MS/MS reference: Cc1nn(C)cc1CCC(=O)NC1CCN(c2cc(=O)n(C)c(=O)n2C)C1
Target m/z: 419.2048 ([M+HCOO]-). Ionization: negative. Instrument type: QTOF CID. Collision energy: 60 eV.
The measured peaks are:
Mz 80.051 Int 153 / Mz 109.078 Int 78 / Mz 121.077 Int 340 / Mz 131.062 Int 109 / Mz 149.071 Int 54 / Mz 163.038 Int 312 / Mz 163.042 Int 106 / Mz 166.099 Int 1000
Mz 178.062 Int 387 / Mz 178.068 Int 48 / Mz 206.094 Int 43 / Mz 206.130 Int 427 / Mz 206.135 Int 57 / Mz 223.119 Int 69 / Mz 223.123 Int 38
